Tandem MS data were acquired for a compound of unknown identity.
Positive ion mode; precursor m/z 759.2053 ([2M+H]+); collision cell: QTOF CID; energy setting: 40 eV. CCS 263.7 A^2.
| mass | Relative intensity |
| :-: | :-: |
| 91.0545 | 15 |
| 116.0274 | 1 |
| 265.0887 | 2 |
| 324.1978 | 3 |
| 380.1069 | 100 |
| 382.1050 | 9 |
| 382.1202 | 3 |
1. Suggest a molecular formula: C20H17N3O3S
2. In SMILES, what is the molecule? Cc1nnc(SCc2cc(=O)oc3cc(O)ccc23)n1Cc1ccccc1
